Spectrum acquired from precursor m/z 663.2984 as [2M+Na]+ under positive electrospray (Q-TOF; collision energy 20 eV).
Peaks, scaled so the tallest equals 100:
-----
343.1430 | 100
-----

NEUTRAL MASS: 320.1536
FORMULA: C17H21FN2O3
FRAGMENTS: 343.1430 C17H21FN2NaO3+
